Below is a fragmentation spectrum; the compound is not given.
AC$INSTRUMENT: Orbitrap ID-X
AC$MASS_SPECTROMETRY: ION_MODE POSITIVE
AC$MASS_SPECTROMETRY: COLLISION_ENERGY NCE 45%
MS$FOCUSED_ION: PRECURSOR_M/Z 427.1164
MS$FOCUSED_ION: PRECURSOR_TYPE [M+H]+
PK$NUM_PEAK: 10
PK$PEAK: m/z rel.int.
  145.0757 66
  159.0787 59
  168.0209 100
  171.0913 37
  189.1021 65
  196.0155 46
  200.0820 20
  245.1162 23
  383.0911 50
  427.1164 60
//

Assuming [M+H]+, subtracting the adduct gives 427.1164 - 1.0073 = 426.1091 Da for the neutral.
Of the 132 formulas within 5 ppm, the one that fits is C21H19ClN4O4 (-0.8 ppm, RDBE 14).
Key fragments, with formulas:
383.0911 C19H16ClN4O3+, loss of C2H4O
200.0820 C11H10N3O+, loss of C10H10ClNO3
196.0155 C9H7ClNO2+, loss of C12H13N3O2
168.0209 C8H7ClNO+, loss of C13H13N3O3
159.0787 C9H9N3+, loss of C12H11ClNO4
Portions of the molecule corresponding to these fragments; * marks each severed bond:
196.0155 *CN1C(=O)COc2ccc(Cl)cc21
It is 6-CHLORO-4-({3-[4-(MORPHOLIN-4-YL)PHENYL]-1,2,4-OXADIAZOL-5-YL}METHYL)-3,4-DIHYDRO-2H-1,4-BENZOXAZIN-3-ONE, C21H19ClN4O4; SMILES string O=C1COc2ccc(Cl)cc2N1Cc1nc(-c2ccc(N3CCOCC3)cc2)no1.
